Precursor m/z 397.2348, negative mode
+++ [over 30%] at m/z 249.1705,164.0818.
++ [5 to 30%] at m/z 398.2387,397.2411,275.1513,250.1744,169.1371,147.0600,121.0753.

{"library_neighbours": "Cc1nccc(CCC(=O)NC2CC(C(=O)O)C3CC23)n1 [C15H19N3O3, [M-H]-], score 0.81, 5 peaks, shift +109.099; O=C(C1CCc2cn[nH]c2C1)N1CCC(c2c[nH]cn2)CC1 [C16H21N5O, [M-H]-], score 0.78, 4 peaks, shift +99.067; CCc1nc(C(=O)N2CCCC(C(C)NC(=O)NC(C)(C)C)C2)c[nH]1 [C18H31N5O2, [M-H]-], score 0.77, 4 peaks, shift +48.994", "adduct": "[M-H]-", "candidate_formulas": "C21H30N6O2 (-2.4 ppm), C23H39ClOS (+2.7 ppm), C20H35ClN4O2 (-7.0 ppm), C16H30N8O4 (+7.7 ppm), C23H36ClFO2 (+8.3 ppm); 53 CHNOPSFCl formulas within 10 ppm", "formula": "C21H30N6O2", "smiles": "CC(C)C(CNC(=O)C1CCn2cncc2C1)NC(=O)C1CCn2cncc2C1", "instrument": "Bruker timsTOF Pro 2", "collision_energy": "40 eV", "ccs": "204.1"}
